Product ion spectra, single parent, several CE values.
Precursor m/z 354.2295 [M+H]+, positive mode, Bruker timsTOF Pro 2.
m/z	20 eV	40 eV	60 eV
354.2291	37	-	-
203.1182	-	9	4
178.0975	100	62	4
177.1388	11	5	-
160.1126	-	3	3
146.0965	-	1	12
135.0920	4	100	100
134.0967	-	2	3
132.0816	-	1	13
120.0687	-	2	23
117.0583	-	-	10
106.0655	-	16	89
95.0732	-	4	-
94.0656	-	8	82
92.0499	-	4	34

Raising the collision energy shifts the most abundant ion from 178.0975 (C9H12N3O+) to 135.0920 (C8H11N2+).
FRAGMENTS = 178.0975 C9H12N3O+, 177.1388 C11H17N2+, 146.0965 C10H12N+, 135.0920 C8H11N2+, 132.0816 C9H10N+, 120.0687 C7H8N2+, 106.0655 C7H8N+, 94.0656 C6H8N+
FORMULA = C20H27N5O
SMILES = CN(C)c1cccc(CNC(=O)N2CCC(Cc3cccnc3)CC2)n1
